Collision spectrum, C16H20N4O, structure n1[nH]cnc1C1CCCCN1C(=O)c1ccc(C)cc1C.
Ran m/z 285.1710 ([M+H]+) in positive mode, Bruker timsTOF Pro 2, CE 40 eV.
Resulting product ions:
medium (5 to 30%):
77.0390 [C6H5+]	79.0546	103.0548 [C8H7+]
large (over 30%):
105.0704 [C8H9+]	133.0655 [C9H9O+]
CCS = 165.4
